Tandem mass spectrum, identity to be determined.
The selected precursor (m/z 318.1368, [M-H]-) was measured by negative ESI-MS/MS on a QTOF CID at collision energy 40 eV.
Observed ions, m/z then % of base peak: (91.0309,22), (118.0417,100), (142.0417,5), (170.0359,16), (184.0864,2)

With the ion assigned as [M-H]-, the free molecule has mass 318.1368 + 1.0073 = 319.1441.
A 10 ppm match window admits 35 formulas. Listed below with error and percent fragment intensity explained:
C15H18FN5O2 -1.2 ppm, 100%
C18H17N5O +2.4 ppm, 100%
C16H22N3O2P -2.8 ppm, 100%
Tie-break: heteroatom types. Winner C18H17N5O (+2.4 ppm, RDBE 13); runner-up C15H18FN5O2 needs more element kinds.
Explaining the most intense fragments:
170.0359 C9H4N3O-, loss of C9H12N2
142.0417 C8H4N3-, loss of C10H12N2O
118.0417 C6H4N3-, loss of C12H12N2O
91.0309 C5H3N2-, loss of C13H13N3O
Matched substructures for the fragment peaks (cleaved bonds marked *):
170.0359 *C(=O)CC(*)Nc1ccc(C#N)cn1
142.0417 *CC(*)Nc1ccc(C#N)cn1
118.0417 *Nc1ccc(C#N)cn1
91.0309 *Nc1ccc(*)cn1
The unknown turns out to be 6-{[(2S,3R)-1-cyclopropyl-5-oxo-2-(pyridin-3-yl)pyrrolidin-3-yl]amino}pyridine-3-carbonitrile; its formula is C18H17N5O and its SMILES is N#Cc1ccc(NC2CC(=O)N(C3CC3)C2c2cccnc2)nc1.
